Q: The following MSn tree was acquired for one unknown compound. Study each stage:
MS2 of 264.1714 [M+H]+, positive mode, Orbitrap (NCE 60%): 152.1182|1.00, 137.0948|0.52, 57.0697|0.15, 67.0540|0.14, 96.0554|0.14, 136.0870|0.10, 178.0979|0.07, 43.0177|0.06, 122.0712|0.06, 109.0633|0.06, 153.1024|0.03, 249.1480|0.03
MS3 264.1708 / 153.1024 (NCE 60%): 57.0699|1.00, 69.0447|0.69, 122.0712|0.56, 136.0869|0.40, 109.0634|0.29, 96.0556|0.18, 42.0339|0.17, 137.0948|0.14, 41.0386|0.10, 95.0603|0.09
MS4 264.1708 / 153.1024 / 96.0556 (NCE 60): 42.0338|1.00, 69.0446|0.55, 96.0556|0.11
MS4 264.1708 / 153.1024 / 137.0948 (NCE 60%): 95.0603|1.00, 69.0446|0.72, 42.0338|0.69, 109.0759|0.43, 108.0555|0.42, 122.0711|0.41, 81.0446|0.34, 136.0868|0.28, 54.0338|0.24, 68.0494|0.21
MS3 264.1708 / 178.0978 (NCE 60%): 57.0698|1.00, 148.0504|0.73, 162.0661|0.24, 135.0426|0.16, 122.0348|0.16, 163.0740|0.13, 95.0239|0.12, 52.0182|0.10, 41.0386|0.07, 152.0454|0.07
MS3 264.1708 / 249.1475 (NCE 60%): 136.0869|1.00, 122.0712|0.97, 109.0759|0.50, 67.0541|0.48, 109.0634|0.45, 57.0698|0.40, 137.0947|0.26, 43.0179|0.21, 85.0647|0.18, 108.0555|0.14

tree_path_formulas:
C14H22N3O2+, minus C5H10O gives C9H12N3O+
C14H22N3O2+, minus CH3 gives C13H19N3O2+
Based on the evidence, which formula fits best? C14H21N3O2
Structure, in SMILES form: CC(C)(C)c1ncc(NC(=O)C2CCOCC2)cn1
